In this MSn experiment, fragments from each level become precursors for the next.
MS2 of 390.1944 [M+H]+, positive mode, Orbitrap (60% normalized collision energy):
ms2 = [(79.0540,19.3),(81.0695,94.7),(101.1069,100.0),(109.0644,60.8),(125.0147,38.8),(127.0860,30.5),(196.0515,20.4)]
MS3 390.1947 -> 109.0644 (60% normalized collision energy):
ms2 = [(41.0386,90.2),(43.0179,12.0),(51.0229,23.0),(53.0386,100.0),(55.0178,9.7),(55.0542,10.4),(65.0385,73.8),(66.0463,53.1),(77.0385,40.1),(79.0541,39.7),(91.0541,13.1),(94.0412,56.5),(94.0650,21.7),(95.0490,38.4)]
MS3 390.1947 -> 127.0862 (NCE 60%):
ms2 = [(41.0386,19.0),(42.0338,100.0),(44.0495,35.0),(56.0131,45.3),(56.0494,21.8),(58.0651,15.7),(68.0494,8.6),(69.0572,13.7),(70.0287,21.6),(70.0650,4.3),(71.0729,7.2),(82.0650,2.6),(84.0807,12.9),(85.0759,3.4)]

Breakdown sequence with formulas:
C21H29ClN3O2+ -(C14H20ClN3O)-> C7H9O+
C21H29ClN3O2+ -(C15H18ClNO)-> C6H11N2O+
Formula	C21H28ClN3O2
Smiles	CC1CN(C(=O)C2CC23CCNCC3)CCN1C(=O)Cc1cccc(Cl)c1
